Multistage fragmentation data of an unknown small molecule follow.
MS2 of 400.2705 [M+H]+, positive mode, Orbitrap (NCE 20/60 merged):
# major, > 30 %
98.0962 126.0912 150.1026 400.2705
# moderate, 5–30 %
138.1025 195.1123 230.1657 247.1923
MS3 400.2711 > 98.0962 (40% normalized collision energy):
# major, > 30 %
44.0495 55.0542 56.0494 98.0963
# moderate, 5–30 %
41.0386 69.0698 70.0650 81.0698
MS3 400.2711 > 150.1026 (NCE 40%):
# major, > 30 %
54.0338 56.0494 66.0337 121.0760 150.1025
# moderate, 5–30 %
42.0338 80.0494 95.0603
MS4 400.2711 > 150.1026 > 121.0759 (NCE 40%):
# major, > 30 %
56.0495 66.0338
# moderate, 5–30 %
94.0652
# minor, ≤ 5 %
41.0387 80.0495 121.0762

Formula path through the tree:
C22H34N5O2+ -(C16H22N4O2)-> C6H12N+
C22H34N5O2+ -(C14H22N2O2)-> C8H12N3+ -(CH3N)-> C7H9N2+
Give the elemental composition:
C22H33N5O2
What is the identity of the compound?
N-[1-(2-ethyl-6-methylpyrimidin-4-yl)-octahydrocyclopenta[b]pyrrol-3a-yl]-2-(2-oxoazepan-1-yl)acetamide
SMILES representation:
C1CC2N(c3cc(C)nc(CC)n3)CCC2(NC(=O)CN2CCCCCC2=O)C1
